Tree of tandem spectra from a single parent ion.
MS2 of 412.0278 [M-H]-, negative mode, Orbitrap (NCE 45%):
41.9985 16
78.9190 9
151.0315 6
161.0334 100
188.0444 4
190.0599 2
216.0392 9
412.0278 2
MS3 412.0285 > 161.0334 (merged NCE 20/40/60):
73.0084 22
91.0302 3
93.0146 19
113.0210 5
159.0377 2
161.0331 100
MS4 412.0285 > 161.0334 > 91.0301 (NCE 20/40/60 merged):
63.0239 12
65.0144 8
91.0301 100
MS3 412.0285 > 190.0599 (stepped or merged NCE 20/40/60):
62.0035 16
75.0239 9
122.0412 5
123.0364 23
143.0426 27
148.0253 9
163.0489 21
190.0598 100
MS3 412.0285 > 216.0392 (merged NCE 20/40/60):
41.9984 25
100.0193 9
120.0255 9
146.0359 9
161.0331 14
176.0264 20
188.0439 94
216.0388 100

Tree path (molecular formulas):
C17H14BrF3N3O- -(C11H10BrNO)-> C6H4F3N2- -(CHF3)-> C5H3N2-
C17H14BrF3N3O- -(C10H7BrO)-> C7H7F3N3-
C17H14BrF3N3O- -(C9H9Br)-> C8H5F3N3O-
What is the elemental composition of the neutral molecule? C17H15BrF3N3O
Any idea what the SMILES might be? O=C(N1CCc2[nH]nc(C(F)(F)F)c2C1)C1(c2ccc(Br)cc2)CC1
State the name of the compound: 5-[1-(4-bromophenyl)cyclopropanecarbonyl]-3-(trifluoromethyl)-1H,4H,5H,6H,7H-pyrazolo[4,3-c]pyridine
